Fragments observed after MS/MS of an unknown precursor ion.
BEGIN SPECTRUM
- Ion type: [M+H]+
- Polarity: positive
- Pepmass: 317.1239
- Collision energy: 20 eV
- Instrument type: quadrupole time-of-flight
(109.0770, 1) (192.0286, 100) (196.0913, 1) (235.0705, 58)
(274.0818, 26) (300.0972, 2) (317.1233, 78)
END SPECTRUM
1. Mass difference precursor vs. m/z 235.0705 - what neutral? C4H6N2
2. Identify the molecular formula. C16H17FN4S
3. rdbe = 10
4. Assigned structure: c1(-c2ccc(F)cc2)nc(CNCCn2cc(C)cn2)cs1
5. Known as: {[2-(4-fluorophenyl)-1,3-thiazol-4-yl]methyl}[2-(4-methyl-1H-pyrazol-1-yl)ethyl]amine
